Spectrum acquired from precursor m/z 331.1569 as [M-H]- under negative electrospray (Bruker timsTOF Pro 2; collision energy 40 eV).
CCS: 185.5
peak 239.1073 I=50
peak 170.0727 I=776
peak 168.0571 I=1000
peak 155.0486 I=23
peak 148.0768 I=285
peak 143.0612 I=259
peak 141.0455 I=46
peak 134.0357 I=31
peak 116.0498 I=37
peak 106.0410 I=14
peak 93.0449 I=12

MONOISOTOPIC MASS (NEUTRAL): 332.1637
Which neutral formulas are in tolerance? C20H20N4O (+1.4 ppm), C11H26ClFN4O4 (+4.6 ppm), C20H25FOS (+9.5 ppm), C9H26ClFN8S (-9.6 ppm); 42 CHNOPSFCl formulas within 10 ppm
Anyone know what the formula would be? C20H20N4O
Elemental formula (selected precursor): C20H19N4O-
Does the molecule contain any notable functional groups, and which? amide, benzene ring, pyridine, imidazole
Putative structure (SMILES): C1CN(C(=O)c2cc(C)cc(C)c2)C(c2cccnc2)c2[nH]cnc21
